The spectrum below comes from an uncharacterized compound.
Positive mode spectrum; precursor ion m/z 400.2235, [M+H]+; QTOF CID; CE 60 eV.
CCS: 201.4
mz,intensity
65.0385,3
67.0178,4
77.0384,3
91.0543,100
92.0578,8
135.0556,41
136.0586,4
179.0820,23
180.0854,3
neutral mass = 399.2158
precursor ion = C22H30N3O4+
fragments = 179.0820 C9H11N2O2+; 135.0556 C7H7N2O+; 91.0543 C7H7+
diagnostic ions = 91.0543 = benzyl/tropylium; 77.0384 = phenyl
formula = C22H29N3O4
rdbe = 10
groups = amide, alcohol, benzene ring, pyrazole
smiles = n1[nH]c2c(c1C(=O)N(Cc1ccccc1)CC1(O)CCOCC1)CC(C)OC2C
